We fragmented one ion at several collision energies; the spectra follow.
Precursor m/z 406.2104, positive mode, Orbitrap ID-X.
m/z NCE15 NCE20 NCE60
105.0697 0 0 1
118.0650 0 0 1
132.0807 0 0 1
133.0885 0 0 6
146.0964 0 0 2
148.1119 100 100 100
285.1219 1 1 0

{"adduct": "[M+H]+", "fragments": "148.1119 C10H14N+", "formula": "C22H26F3N3O", "smiles": "CC(NC(=O)C1CNCC1c1ccc(C(F)(F)F)cc1)c1ccc(N(C)C)cc1"}
